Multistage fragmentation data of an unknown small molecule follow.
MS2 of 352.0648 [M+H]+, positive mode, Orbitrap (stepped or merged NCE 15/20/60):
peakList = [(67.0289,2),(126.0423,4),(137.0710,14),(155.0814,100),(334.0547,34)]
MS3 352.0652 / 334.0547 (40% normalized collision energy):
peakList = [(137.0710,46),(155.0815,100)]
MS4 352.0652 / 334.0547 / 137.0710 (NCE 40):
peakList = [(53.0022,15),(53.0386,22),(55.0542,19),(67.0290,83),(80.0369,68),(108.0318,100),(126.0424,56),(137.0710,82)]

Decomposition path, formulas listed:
C15H19BrN3O2+, minus H2O gives C15H17BrN3O+, minus C8H8BrN gives C7H9N2O+
FORMULA	C15H18BrN3O2
SMILES	CCCc1cc(C(=O)NCC(O)c2cccc(Br)c2)n[nH]1
